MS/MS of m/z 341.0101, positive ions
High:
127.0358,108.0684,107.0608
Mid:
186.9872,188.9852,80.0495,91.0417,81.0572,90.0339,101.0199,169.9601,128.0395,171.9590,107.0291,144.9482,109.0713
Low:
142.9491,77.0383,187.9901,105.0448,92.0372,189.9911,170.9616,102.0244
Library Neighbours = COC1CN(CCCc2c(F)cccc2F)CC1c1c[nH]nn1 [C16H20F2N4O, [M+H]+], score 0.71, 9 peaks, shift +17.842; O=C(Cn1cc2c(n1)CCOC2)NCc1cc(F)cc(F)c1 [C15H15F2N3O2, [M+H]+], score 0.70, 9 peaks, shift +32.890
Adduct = [M+H]+
Formula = C14H11BrF2N2O
Diagnostic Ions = 77.0383 = phenyl
Smiles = Cc1cnc(NC(=O)Cc2cccc(F)c2F)c(Br)c1
Instrument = Bruker timsTOF Pro 2
Collision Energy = 60 eV
Ccs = 161.1
